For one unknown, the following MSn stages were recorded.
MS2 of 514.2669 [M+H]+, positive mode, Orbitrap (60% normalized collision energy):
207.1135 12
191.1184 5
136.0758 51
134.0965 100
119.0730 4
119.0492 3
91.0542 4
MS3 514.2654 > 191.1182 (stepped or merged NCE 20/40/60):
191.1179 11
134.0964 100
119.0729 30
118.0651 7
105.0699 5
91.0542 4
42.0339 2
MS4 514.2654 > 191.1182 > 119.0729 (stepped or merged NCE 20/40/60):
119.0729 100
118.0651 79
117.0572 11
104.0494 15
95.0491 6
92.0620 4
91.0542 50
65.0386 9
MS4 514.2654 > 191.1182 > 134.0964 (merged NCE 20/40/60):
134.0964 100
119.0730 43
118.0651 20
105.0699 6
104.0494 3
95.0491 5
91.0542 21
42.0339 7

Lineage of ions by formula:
C26H36N5O6+ -(C15H21N3O5)-> C11H15N2O+ -(C3H6NO)-> C8H9N+
C26H36N5O6+ -(C15H21N3O5)-> C11H15N2O+ -(C2H3NO)-> C9H12N+
Q: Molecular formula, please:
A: C26H35N5O6
Q: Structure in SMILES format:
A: CC(NC(=O)C(N)Cc1ccc(O)cc1)C(=O)NCC(=O)N(C)C(Cc1ccccc1)C(=O)NCCO
Q: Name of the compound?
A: DAMGO
